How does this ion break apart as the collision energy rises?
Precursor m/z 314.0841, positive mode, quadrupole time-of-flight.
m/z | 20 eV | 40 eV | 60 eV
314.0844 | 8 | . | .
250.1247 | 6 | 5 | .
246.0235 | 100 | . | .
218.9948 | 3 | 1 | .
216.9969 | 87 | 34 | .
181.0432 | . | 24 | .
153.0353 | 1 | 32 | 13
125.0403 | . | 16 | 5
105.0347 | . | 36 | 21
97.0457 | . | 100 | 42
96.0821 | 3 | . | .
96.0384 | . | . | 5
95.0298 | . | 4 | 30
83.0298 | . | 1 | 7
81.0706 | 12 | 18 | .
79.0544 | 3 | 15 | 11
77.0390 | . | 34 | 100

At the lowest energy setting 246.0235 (C9H9FNO4S+) is the base peak; at the highest, 77.0390 (C6H5+) is.
{"adduct": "[M+H-CH3OH]+", "fragments": "246.0235 C9H9FNO4S+, 216.9969 C8H6FO4S+, 153.0353 C8H6FO2+, 125.0403 C7H6FO+, 97.0457 C6H6F+, 95.0298 C6H4F+, 81.0706 C6H9+, 79.0544 C6H7+", "formula": "C15H20FNO5S", "smiles": "COC1CC(CCNS(=O)(=O)c2cc(C)cc(C(=O)O)c2F)C1", "name": "2-fluoro-3-{[2-(3-methoxycyclobutyl)ethyl]sulfamoyl}-5-methylbenzoic acid"}
